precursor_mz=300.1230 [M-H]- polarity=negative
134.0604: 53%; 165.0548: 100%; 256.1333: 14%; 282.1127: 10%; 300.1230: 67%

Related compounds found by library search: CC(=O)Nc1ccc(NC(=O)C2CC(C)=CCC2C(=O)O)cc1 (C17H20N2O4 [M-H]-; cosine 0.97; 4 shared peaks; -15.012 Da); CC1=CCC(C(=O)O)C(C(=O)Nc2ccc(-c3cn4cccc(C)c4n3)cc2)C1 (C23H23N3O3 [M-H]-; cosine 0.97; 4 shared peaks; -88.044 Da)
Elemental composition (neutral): C17H19NO4
Annotated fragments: 282.1127 C17H16NO3-; 256.1333 C16H18NO2-; 165.0548 C9H9O3-; 134.0604 C8H8NO-
Canonical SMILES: CC(=O)c1cccc(NC(=O)C2C3CCC(C3)C2C(=O)O)c1
Record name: 3-[(3-acetylphenyl)carbamoyl]bicyclo[2.2.1]heptane-2-carboxylic acid
Instrument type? Orbitrap ID-X
Which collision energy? NCE 20%
